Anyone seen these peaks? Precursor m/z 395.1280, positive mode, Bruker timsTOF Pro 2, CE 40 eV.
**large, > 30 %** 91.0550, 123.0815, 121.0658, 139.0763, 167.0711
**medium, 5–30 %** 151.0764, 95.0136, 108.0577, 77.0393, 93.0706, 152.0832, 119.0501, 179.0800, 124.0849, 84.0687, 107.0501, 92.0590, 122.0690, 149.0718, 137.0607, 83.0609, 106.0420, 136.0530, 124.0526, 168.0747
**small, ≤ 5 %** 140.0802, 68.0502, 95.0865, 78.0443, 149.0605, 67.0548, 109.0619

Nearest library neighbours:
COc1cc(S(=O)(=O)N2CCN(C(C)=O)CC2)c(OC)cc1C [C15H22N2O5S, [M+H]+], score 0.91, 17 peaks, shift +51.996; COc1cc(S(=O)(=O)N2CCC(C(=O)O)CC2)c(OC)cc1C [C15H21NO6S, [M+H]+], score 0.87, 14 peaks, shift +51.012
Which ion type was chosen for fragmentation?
[M+H]+
Formula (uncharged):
C18H22N2O6S
Which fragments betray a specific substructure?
77.0393 = phenyl
Assigned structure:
C1CN(S(=O)(=O)c2cc(OC)c(C)cc2OC)CCN1C(=O)c1ccco1
